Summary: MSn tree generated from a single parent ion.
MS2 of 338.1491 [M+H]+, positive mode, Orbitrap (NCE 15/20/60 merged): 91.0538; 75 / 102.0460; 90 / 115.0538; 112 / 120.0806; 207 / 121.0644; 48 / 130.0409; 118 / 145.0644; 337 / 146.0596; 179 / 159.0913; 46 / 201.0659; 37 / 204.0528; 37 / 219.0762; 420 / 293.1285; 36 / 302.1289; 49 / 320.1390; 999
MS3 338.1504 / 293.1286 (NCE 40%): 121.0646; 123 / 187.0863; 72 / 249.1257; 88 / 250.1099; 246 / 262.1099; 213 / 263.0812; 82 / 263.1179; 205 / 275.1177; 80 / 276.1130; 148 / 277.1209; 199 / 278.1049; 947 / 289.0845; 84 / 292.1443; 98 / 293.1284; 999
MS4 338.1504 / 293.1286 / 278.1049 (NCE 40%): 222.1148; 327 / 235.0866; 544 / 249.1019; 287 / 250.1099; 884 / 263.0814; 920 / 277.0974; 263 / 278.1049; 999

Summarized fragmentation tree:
C19H20N3O3+, minus CH3NO gives C18H17N2O2+, minus CH3 gives C17H14N2O2+
{"formula": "C19H19N3O3", "smiles": "COc1cccc(-c2cc(C(=O)Nc3cc(CO)ccc3C)[nH]n2)c1"}
